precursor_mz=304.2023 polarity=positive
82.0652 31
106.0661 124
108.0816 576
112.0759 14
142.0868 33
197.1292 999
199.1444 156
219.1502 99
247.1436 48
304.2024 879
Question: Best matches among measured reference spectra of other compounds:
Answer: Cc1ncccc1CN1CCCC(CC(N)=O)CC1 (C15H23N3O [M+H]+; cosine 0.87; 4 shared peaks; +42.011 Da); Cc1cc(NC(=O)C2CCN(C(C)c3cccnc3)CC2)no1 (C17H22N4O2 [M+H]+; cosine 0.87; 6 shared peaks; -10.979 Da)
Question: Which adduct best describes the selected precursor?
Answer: [M+H]+
Question: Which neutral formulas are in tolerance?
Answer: C17H25N3O2 (+1.1 ppm), C12H26ClN7 (+4.0 ppm), C15H30NO3P (-4.3 ppm), C13H21N9 (+10.0 ppm); 11 CHNOPSFCl formulas within 10 ppm
Question: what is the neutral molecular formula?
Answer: C17H25N3O2
Question: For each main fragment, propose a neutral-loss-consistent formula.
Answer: 199.1444 C10H19N2O2+, 197.1292 C10H17N2O2+, 108.0816 C7H10N+
Question: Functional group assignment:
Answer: amide; alcohol; tertiary amine; pyridine; piperidine
Question: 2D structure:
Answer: Cc1ncccc1CN1CCC(C(O)C(=O)NC2CC2)CC1
Question: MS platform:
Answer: Bruker timsTOF Pro 2
Question: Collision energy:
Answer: 20 eV
Question: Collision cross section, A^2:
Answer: 170.3
